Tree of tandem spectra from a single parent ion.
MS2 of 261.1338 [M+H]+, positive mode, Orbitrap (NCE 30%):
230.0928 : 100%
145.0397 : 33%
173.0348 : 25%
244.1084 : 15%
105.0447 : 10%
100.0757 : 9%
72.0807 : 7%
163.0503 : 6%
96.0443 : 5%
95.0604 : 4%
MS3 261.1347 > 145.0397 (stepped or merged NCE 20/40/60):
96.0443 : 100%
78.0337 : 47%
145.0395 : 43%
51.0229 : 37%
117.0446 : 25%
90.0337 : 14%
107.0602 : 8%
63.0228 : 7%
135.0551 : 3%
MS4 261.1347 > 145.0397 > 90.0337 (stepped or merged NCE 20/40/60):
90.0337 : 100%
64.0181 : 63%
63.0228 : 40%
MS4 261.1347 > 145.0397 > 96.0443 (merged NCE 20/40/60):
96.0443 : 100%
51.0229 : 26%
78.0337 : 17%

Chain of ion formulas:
C13H17N4O2+ -(C5H12N2O)-> C8H5N2O+ -(C2HNO)-> C6H4N+
FORMULA: C13H16N4O2
SMILES: CNC(C)CNC(=O)c1cc(-c2ccccn2)no1
